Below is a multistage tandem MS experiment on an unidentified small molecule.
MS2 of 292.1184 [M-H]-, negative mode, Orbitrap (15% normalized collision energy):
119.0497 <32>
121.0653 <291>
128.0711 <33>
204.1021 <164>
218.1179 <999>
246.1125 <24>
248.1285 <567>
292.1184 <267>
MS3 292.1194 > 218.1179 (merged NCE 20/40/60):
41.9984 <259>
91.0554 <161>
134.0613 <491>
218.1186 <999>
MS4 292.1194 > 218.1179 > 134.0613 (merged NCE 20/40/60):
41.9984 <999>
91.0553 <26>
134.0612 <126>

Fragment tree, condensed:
C15H18NO5- -(C2H2O3)-> C13H16NO2- -(C5H8O)-> C8H8NO-
From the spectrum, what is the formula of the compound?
C15H19NO5
Candidate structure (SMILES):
COc1cc(C)c(C(=O)NCC2CCCO2)cc1C(=O)O
Name:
2-methoxy-4-methyl-5-{[(oxolan-2-yl)methyl]carbamoyl}benzoic acid
